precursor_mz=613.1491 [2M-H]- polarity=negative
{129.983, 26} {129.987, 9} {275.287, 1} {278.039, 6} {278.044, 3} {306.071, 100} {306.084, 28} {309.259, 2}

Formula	C14H14FN3O2S
Smiles	O=S(=O)(c1cn[nH]c1)N1CC2(CCC2)c2c(F)cccc21
Name	4'-fluoro-1'-(1H-pyrazole-4-sulfonyl)-1',2'-dihydrospiro[cyclobutane-1,3'-indole]
Instrument	Bruker timsTOF Pro 2
Collision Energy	20/40/60 eV combined
Ccs	234.0
